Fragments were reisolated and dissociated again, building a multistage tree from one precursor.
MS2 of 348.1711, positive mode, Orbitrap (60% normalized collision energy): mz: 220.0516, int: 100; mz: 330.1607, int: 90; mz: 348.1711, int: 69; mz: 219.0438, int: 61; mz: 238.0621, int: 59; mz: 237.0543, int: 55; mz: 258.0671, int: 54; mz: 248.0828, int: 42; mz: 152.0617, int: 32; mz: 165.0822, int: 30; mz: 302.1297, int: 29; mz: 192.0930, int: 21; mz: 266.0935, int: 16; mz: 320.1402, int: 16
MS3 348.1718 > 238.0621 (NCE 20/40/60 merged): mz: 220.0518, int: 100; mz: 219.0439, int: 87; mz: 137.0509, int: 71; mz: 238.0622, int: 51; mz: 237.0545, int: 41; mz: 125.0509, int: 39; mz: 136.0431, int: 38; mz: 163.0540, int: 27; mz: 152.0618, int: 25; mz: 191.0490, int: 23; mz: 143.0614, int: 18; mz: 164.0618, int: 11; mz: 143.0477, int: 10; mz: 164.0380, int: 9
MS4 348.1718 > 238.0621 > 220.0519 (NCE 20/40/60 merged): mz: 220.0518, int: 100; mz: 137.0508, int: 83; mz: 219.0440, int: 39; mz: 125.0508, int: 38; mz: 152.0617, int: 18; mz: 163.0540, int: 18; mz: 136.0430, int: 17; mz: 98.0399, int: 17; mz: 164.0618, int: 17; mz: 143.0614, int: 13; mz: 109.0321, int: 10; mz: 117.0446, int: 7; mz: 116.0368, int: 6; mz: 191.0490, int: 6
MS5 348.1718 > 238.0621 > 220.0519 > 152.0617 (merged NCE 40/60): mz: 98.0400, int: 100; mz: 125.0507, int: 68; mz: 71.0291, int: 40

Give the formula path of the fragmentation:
C18H23FN3O3+ -(C8H14)-> C10H9FN3O3+ -(H2O)-> C10H7FN3O2+
Adduct: [M+H]+
Formula: C18H22FN3O3
Smiles: CCn1cc(C(=O)O)c(=O)c2c(N)c(F)c(NC3CCCCC3)cc21
